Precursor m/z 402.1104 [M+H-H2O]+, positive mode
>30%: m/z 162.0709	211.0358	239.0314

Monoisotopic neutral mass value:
419.1137
Which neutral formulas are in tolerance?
C20H22FN3O2S2 (-0.1 ppm), C14H21F4N3O5S (-0.3 ppm), C19H22Cl2F3N3 (-1.4 ppm), C18H23ClFNO7 (-2.4 ppm); 97 CHNOPSFCl formulas within 5 ppm
Molecular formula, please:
C20H22FN3O2S2
Precursor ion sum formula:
C20H21FN3OS2+
What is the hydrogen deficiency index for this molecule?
11
Give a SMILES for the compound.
CCN(CC)c1nc2sc(C(=O)N3CCC(O)(c4ccc(F)cc4)C3)cc2s1
Instrument:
Orbitrap ID-X
Collision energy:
60% (normalized)
